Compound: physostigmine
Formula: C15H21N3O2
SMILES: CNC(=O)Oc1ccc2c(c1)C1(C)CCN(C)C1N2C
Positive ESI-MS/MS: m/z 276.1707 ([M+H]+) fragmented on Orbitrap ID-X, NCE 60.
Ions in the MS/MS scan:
- Major (> 30 %): 147.0674,161.0831,162.0909
- Moderate (5–30 %): 44.0493,134.0961,146.0597,160.0753,173.0833,176.1068,188.1067
- Minor (≤ 5 %): 121.0644,144.0804
